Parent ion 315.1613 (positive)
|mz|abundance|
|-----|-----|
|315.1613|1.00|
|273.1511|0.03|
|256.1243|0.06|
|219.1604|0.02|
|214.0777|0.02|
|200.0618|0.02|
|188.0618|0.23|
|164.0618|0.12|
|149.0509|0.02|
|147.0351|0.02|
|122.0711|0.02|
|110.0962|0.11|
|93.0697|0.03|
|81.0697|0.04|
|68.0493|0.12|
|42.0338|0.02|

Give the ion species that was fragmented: [M+H]+. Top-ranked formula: C17H19FN4O. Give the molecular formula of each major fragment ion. 188.0618 C10H7FN3+; 164.0618 C8H7FN3+; 68.0493 C4H6N+. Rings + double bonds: 10. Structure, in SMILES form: c1nc(N2C(C)CC3CN(C(C)=O)CC32)c2ccc(F)cc2n1. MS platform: Orbitrap ID-X, MSn scans merged into one pseudo-MS2. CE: stepped or merged NCE 15/20/40/45/60.
